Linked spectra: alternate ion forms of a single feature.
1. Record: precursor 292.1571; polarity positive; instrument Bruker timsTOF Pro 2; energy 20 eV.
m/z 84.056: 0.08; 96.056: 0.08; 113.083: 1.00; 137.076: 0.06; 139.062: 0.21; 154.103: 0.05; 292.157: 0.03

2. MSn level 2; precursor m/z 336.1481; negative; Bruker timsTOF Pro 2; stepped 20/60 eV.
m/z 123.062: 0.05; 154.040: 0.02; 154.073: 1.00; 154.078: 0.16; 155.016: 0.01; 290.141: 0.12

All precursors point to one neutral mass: 291.1498 from 292.1571 as [M+H]+, 291.1499 from 336.1481 as [M+HCOO]-.
1. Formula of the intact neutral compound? C14H18FN5O
2. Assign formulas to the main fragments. from the [M+H]+ precursor, 139.062 C5H7N4O+, 137.076 C9H10F+, 113.083 C4H9N4+, 96.056 C4H6N3+, 84.056 C3H6N3+
3. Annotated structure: Cc1cc(F)ccc1CCNC(=O)NCc1ncnn1C
